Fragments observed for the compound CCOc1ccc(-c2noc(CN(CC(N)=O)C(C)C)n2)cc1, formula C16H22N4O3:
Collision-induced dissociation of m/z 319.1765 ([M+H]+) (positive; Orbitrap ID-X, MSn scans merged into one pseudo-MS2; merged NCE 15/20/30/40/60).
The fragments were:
(42.0339,19)
(59.0603,15)
(72.0806,8)
(87.0552,43)
(129.1019,100)
(260.1030,11)
(277.1298,7)
